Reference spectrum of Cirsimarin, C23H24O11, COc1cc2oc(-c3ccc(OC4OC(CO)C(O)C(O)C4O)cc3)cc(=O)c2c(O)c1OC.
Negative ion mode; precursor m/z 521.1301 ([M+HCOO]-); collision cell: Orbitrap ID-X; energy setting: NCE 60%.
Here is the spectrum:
# m/z;rel_int
445.0765;5
313.0699;6
298.0467;30
297.0388;16
283.0235;100
269.0441;5
255.0288;5
254.0205;3
163.0036;2
44.9979;12
